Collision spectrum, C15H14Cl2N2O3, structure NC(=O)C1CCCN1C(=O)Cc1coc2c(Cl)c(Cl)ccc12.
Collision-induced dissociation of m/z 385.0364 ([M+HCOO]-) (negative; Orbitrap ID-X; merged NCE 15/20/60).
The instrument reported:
0-5% at m/z 41.9982 [CNO-],116.0502,130.0658,139.0511 [C6H7N2O2-],174.0559,184.0401 [C11H6NO2-],214.9666,239.0825 [C14H11N2O2-],312.0202 [C14H12Cl2NO3-].
5-30% at m/z 113.0716 [C5H9N2O-],168.9611 [C8H3Cl2-],196.9560 [C9H3Cl2O-],224.9514 [C10H3Cl2O2-],296.0251 [C14H12Cl2NO2-].
30-100% at m/z 44.9979,339.0309 [C15H13Cl2N2O3-].
